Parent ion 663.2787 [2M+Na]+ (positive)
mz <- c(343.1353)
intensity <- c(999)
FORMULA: C16H18F2N4O
INSTRUMENT: Bruker timsTOF Pro 2
COLLISION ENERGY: 20 eV
CCS: 237.7
